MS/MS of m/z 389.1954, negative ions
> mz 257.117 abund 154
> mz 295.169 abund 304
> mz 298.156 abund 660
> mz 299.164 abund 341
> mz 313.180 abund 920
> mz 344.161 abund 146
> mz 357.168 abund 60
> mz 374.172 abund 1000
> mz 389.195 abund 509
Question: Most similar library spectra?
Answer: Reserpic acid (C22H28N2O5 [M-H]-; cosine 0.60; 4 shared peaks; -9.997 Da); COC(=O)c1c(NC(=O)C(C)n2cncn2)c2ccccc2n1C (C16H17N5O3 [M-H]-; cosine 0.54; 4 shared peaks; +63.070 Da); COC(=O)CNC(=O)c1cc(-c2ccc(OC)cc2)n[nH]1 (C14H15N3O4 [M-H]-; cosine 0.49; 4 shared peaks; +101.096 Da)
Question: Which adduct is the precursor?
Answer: [M-H]-
Question: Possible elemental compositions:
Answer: C16H31N4O5P (-1.4 ppm), C17H34Cl2F2N2O (+2.7 ppm), C18H34F4S2 (-2.9 ppm), C22H30O6 (-4.0 ppm), C18H34N2O3S2 (+4.1 ppm); 36 CHNOPSFCl formulas within 5 ppm
Question: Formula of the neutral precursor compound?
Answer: C22H30O6
Question: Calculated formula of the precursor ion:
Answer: C22H29O6-
Question: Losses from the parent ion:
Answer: CH3 (a methyl radical) to 374.172
Question: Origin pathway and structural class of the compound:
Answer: Terpenoids > Diterpenoids
Question: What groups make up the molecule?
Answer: lactone, phenol, methoxy, benzene ring
Question: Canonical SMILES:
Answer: COc1c(C(C)C)c(O)c(O)c2c1C(OC)C1OC(=O)C23CCCC(C)(C)C13
Question: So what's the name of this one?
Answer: 11,12-Dihydroxy-7,14-dimethoxy-8,11,13-abietatrien-20,6-olide
Question: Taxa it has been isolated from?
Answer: Salvia rosmarinus, Salvia officinalis
Question: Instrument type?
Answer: Orbitrap ID-X
Question: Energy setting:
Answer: NCE 30%
